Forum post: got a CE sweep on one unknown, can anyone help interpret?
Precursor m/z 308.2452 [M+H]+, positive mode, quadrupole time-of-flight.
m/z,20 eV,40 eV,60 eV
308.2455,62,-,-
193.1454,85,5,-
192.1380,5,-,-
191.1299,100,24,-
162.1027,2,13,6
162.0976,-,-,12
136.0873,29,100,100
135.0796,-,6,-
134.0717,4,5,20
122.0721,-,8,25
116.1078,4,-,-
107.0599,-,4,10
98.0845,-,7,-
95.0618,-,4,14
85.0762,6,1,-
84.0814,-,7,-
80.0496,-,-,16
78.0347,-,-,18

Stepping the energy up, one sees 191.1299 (C10H15N4+) lose its lead to 136.0873 (C7H10N3+).
- what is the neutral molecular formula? C16H29N5O
- Write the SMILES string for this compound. COCC(NCc1cnc(N2CCN(C)CC2)nc1)C(C)C
